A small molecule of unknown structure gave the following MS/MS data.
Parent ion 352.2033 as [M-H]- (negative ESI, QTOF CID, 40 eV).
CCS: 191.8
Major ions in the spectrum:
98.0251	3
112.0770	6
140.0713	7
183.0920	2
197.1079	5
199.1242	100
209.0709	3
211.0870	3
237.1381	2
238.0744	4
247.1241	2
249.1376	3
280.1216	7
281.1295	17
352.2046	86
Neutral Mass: 353.2103
Formula: C21H27N3O2
Smiles: Cc1nc2ccccc2c(NC(=O)C2CC(=O)N(C(C)C)C2)c1C(C)C
